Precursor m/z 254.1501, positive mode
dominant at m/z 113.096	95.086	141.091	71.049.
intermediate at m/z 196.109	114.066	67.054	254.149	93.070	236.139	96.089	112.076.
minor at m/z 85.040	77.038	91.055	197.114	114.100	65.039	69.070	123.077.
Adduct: [M+H]+
Neutral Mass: 253.1426
Formula: C12H19N3O3
Smiles: CCC1OCCCC1C(=O)NCc1nc(C)no1
Instrument: Bruker timsTOF Pro 2
Collision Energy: 20/40/60 eV combined
Ccs: 157.9
